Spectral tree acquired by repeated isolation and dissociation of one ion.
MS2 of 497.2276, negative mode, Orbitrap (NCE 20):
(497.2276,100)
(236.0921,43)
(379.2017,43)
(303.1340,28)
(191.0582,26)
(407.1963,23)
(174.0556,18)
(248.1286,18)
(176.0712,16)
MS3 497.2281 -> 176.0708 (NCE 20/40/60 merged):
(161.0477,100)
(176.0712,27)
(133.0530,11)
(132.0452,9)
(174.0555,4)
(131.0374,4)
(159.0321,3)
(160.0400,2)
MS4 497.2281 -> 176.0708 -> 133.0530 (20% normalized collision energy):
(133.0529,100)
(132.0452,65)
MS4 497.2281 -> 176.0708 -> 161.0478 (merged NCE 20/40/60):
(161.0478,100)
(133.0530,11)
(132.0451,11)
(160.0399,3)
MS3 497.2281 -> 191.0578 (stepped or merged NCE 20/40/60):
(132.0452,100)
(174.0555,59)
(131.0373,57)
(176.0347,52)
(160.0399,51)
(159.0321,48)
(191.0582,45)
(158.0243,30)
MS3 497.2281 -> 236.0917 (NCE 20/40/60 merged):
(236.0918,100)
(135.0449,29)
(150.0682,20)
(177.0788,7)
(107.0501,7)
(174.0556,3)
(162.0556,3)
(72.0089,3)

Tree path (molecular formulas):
C27H33N2O7- -(C17H23NO5)-> C10H10NO2- -(C2H3O)-> C8H7NO-
C27H33N2O7- -(C17H23NO5)-> C10H10NO2- -(CH3)-> C9H7NO2-
C27H33N2O7- -(C17H24NO4)-> C10H9NO3-
C27H33N2O7- -(C15H19NO3)-> C12H14NO4-
adduct: [M-H]-
formula: C27H34N2O7
smiles: CCOC(=O)C(CCc1ccccc1)NC(C)C(=O)N1Cc2cc(OC)c(OC)cc2CC1C(=O)O
name: Moexipril
